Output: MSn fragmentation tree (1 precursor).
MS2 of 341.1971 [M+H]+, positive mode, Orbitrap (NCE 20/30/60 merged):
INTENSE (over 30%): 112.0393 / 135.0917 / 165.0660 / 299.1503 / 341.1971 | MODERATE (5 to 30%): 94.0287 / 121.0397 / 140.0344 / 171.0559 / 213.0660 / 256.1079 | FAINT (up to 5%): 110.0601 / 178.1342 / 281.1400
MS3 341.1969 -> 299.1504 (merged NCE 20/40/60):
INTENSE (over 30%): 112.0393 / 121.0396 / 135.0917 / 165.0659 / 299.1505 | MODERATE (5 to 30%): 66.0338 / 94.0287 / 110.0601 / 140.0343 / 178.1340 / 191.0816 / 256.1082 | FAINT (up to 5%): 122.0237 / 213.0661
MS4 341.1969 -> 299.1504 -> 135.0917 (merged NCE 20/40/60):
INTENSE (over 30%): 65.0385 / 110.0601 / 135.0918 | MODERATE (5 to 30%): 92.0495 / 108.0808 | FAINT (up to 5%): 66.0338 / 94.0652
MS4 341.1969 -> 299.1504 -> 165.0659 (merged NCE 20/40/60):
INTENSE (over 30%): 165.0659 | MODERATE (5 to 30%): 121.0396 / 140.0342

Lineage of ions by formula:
C19H25N4O2+ -(C3H6)-> C16H19N4O2+ -(C8H8N2O2)-> C8H11N2+
C19H25N4O2+ -(C3H6)-> C16H19N4O2+ -(C8H10N2)-> C8H9N2O2+
Question: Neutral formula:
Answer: C19H24N4O2
Question: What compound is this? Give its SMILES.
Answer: Cc1ccnc(N2CCN(C(=O)c3cccc(OC(C)C)n3)CC2)c1
